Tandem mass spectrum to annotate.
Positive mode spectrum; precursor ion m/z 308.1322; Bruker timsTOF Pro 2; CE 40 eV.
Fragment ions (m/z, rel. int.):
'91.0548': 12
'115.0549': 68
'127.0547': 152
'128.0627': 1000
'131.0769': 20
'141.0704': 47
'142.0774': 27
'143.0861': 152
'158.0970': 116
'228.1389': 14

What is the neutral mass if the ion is [M+H]+? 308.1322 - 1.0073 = 307.1249 Da.
Taking C16H21NO3S from the 30 candidates at 10 ppm (+2.3 ppm error, RDBE 7).
Fragment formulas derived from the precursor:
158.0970 C11H12N+, loss of C5H10O3S
143.0861 C11H11+, loss of C5H11NO3S
141.0704 C11H9+, loss of C5H13NO3S
128.0627 C10H8+, loss of C6H14NO3S
127.0547 C10H7+, loss of C6H15NO3S
115.0549 C9H7+, loss of C7H15NO3S
Interpreted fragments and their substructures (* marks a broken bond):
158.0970 *N1Cc2ccccc2C2(CC2)C1
143.0861 *Cc1ccccc1C1(C*)CC1
141.0704 *Cc1ccccc1C1(C*)CC1
115.0549 *c1ccccc1C1(*)CC1
Answer: 1-{2',3'-dihydro-1'H-spiro[cyclopropane-1,4'-isoquinolin]-2'-yl}-2-methanesulfonyl-2-methylpropan-1-one; C16H21NO3S; CC(C)(C(=O)N1Cc2ccccc2C2(CC2)C1)S(C)(=O)=O
